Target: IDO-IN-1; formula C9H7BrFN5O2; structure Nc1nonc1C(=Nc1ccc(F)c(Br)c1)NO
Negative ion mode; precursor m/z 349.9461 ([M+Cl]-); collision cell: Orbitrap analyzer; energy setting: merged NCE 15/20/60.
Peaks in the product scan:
strong (>30%): 78.9184 313.9682
medium (5-30%): 188.9351
weak (<5%): 41.9981 212.9466
